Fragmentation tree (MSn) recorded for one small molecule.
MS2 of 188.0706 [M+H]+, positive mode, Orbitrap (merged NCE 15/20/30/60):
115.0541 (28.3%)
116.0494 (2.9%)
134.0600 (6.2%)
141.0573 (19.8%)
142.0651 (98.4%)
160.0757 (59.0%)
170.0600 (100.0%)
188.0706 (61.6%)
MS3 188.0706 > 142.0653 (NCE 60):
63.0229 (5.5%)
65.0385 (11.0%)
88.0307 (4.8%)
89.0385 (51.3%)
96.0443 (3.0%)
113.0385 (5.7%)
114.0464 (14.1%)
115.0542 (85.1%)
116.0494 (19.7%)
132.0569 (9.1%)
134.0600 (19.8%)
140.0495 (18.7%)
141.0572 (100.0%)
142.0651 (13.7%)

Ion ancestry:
C11H10NO2+ -(CH2O2)-> C10H8N+
formula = C11H9NO2
smiles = O=C(O)Cc1cccc2cccnc12
name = Quinolin-8-yl-acetic acid
